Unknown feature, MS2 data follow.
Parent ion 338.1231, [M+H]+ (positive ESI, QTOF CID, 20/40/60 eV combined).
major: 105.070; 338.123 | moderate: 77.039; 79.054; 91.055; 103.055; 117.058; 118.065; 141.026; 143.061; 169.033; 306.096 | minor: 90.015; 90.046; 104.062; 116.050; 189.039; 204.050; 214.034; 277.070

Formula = C15H14F3N5O
Smiles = COCc1ccccc1CNc1ccc2nnc(C(F)(F)F)n2n1
